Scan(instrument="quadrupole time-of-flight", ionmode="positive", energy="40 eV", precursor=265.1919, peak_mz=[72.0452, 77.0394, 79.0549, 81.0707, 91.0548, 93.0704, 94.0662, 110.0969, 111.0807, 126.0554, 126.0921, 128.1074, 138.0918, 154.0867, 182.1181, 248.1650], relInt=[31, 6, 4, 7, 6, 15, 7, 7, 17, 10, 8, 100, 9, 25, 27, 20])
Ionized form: [M+H]+
Q: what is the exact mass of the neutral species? 264.1838
Formula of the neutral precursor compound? C15H24N2O2
Calculated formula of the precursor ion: C15H25N2O2+
What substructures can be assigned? amide, primary amine, pyrrolidine
SMILES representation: NC1C2CCC(C2)C1C(=O)N1CCC2(CCOC2)C1
